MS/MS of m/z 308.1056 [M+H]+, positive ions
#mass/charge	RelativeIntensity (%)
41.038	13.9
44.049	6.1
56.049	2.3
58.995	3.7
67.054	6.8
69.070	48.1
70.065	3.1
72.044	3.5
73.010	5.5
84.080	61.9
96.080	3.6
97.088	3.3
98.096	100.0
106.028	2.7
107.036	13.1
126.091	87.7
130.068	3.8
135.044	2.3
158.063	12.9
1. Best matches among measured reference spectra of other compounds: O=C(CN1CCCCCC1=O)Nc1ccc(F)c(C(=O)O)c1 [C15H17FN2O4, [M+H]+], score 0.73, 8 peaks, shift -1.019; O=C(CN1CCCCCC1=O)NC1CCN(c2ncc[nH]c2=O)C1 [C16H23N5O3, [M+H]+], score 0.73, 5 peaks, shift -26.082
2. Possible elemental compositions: C14H17N3O3S (-2.4 ppm), C9H20F2NO6P (-4.3 ppm), C14H14FN3O4 (+4.8 ppm); 24 CHNOPSFCl formulas within 5 ppm
3. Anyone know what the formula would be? C14H17N3O3S
4. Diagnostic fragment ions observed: 84.080 = tetrahydropyridinium (piperidine type)
5. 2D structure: Cc1occc1-c1nnc(SCC2CCCN(C)C2=O)o1
6. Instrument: Orbitrap ID-X
7. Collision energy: NCE 60
